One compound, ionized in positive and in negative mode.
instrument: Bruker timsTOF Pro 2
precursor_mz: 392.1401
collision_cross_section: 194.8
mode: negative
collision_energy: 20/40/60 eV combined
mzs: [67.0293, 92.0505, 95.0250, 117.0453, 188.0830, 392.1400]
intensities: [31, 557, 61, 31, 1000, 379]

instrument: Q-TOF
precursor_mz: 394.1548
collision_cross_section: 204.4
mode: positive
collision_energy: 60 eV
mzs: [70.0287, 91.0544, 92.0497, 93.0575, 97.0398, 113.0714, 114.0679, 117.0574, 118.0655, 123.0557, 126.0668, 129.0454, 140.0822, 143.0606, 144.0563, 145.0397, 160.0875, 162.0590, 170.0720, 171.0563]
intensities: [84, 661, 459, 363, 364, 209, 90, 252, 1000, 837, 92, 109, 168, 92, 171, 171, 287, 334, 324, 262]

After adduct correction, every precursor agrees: 393.1474 from 392.1401 as [M-H]-, 393.1475 from 394.1548 as [M+H]+.
Q: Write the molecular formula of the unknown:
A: C17H23N5O4S
Q: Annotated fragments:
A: from the [M-H]- precursor, 188.0830 C10H10N3O-, 117.0453 C7H5N2-, 95.0250 C4H3N2O-, 92.0505 C6H6N-, 67.0293 C3H3N2-
Q: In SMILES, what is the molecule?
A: CC1N=C(C(=O)NCCN2CCS(=O)(=O)CC2)NN(c2ccccc2)C1=O
